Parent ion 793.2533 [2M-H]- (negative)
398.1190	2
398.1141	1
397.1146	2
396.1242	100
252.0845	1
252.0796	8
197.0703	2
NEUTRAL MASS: 397.1306
FORMULA: C20H20ClN5O2
PRECURSOR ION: C40H39Cl2N10O4-
NAME: 4-{[2-(4-chloro-3,5-dimethyl-1H-pyrazol-1-yl)acetamido]methyl}-N-(pyridin-4-yl)benzamide
SMILES: Cc1nn(CC(=O)NCc2ccc(C(=O)Nc3ccncc3)cc2)c(C)c1Cl
INSTRUMENT: Bruker timsTOF Pro 2
COLLISION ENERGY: 20/40/60 eV combined
CCS: 283.9
